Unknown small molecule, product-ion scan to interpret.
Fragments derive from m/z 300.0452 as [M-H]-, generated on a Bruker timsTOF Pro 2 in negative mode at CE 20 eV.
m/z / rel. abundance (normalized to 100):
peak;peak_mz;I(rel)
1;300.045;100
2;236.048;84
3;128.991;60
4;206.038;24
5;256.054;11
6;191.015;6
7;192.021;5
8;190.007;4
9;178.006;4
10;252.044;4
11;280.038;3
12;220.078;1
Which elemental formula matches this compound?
C13H13ClFNO4
What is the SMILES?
O=C(NC1(C(=O)O)CCOCC1)c1cc(Cl)ccc1F
